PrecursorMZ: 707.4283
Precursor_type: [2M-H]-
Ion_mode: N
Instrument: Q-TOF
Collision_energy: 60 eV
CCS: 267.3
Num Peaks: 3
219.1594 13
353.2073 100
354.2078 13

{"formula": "C19H26N6O", "precursor_ion": "C38H51N12O2-"}
